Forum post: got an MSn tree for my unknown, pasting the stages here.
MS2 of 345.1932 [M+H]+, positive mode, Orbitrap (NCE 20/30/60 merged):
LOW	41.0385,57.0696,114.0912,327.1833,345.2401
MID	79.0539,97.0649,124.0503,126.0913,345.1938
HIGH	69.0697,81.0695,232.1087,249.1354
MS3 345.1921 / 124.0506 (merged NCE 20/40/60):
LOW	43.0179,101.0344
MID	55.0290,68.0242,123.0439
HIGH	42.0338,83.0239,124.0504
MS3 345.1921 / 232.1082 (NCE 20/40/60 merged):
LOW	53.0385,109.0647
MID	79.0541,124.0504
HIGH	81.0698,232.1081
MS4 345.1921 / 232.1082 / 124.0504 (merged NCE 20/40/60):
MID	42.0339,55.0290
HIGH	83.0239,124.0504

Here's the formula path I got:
C18H25N4O3+, minus C13H19NO2 gives C5H6N3O+
C18H25N4O3+, minus C6H11NO gives C12H14N3O2+, minus C7H8O gives C5H6N3O+
Question: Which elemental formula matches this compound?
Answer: C18H24N4O3
Question: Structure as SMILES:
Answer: Cc1nc(-c2noc(C3CCC(NC(=O)C4CCCC4)CC3)n2)co1
